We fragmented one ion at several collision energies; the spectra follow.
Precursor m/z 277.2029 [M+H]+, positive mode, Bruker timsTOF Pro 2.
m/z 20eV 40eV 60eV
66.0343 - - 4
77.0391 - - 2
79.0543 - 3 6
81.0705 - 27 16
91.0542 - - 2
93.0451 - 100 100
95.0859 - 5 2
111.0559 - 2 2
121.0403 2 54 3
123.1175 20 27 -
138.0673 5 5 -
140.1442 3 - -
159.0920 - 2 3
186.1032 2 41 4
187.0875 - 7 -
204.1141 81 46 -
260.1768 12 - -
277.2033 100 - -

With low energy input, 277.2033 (C15H25N4O+) is the prominent product ion; with high energy input, 93.0451 (C5H5N2+) is.
1. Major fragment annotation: 260.1768 C15H22N3O+, 204.1141 C11H14N3O+, 186.1032 C11H12N3+, 123.1175 C9H15+, 121.0403 C6H5N2O+, 93.0451 C5H5N2+, 81.0705 C6H9+
2. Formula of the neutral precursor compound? C15H24N4O
3. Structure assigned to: 5-methyl-N-(2,2,6,6-tetramethylpiperidin-4-yl)pyrazine-2-carboxamide
4. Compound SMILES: Cc1cnc(C(=O)NC2CC(C)(C)NC(C)(C)C2)cn1
